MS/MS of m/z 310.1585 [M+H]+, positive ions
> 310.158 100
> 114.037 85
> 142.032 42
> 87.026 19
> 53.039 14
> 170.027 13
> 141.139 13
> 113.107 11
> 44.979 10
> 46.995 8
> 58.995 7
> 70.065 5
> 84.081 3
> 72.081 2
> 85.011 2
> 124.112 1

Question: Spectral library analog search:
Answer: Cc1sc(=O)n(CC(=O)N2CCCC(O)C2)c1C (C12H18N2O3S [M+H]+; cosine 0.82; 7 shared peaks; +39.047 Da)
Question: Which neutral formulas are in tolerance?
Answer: C15H23N3O2S (+0.4 ppm), C15H20F5N (-1.2 ppm), C23H19N (-1.7 ppm), C13H25FNO4P (+2.3 ppm), C12H24FN3O3S (-3.3 ppm); 13 CHNOPSFCl formulas within 5 ppm
Question: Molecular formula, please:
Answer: C15H23N3O2S
Question: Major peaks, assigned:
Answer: 170.027 C7H8NO2S+; 142.032 C6H8NOS+; 141.139 C8H17N2+; 114.037 C5H8NS+; 53.039 C4H5+
Question: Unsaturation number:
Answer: 6
Question: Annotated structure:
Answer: Cc1sc(=O)n(CC(=O)N2CCC(N3CCCC3)C2)c1C
Question: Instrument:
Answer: Orbitrap ID-X, MSn scans merged into one pseudo-MS2
Question: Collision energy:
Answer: merged NCE 15/20/40/45/60
